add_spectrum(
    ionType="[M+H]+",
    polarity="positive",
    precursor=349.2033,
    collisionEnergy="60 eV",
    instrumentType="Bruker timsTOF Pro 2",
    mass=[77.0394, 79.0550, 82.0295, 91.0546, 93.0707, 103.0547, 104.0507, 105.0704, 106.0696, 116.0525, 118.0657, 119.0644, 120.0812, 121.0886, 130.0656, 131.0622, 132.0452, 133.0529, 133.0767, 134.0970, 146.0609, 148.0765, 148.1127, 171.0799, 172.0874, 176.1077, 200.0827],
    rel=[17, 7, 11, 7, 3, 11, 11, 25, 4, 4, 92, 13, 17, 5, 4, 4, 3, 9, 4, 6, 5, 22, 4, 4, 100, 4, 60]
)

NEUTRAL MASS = 348.1950
FORMULA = C21H24N4O
FRAGMENTS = 200.0827 C11H10N3O+; 172.0874 C10H10N3+; 118.0657 C8H8N+
DIAGNOSTIC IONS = 77.0394 = phenyl
GROUPS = amide; benzene ring
SMILES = CCN(C(=O)Cc1nnc(-c2ccccc2)n1C)c1cc(C)ccc1C
